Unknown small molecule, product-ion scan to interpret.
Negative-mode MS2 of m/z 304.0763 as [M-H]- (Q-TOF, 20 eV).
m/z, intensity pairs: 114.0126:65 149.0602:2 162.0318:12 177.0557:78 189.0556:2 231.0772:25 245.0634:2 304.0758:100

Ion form [M-H]-; neutral M computed as 304.0763 + 1.0073 = 305.0836.
Q: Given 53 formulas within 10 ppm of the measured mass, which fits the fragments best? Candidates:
C8H14F3N3O6 +0.3 ppm, 100%
C14H15N3O3S +0.5 ppm, 100%
C12H17FNO5P +2.4 ppm, 100%
C9H18F3N3OS2 -2.5 ppm, 100%
C11H13F2N3O5 +4.1 ppm, 100%
Fragment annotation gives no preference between C14H15N3O3S and C8H14F3N3O6; C14H15N3O3S is the formula (+0.5 ppm, RDBE 9).
Breaking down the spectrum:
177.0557 C10H9O3-, loss of C4H5N3S
114.0126 C3H4N3S-, loss of C11H10O3
The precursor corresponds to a C14H15N3O3S species with structure COc1ccc2c(c1)CC(C(=O)Nc1nc(C)ns1)CO2.
Configuration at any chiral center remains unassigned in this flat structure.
